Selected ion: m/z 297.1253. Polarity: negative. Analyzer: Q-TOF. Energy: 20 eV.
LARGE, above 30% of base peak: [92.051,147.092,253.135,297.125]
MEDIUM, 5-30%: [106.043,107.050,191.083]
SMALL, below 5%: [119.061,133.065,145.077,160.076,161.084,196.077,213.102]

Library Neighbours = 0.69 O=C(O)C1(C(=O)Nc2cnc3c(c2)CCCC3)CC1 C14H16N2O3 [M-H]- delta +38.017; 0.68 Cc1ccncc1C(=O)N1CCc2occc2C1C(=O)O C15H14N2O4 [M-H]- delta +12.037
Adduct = [M-H]-
Candidate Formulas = C17H18N2O3 (+2.8 ppm), C16H23ClO3 (-3.3 ppm), C9H22N4O5S (+5.0 ppm), C13H24ClFO4 (-7.2 ppm), C14H22N2O3S (-8.5 ppm); 32 CHNOPSFCl formulas within 10 ppm
Formula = C17H18N2O3
Fragments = 253.135 C16H17N2O-; 147.092 C9H11N2-; 92.051 C6H6N-
Neutral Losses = CO2 (carbon dioxide) to 253.135
Smiles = CC1CN(Cc2ncccc2C(=O)O)Cc2ccccc2O1
Name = 2-[(2-methyl-2,3,4,5-tetrahydro-1,4-benzoxazepin-4-yl)methyl]pyridine-3-carboxylic acid
